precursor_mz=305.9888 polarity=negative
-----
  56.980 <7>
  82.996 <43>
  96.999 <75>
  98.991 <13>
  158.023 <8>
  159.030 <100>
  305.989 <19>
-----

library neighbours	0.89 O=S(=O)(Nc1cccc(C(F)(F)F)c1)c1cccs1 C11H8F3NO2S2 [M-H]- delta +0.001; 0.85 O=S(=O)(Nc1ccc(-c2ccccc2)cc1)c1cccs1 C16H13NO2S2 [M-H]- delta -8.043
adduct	[M-H]-
neutral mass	306.9956
formula	C12H10BrN3O2
instrument	Orbitrap ID-X
collision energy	NCE 60
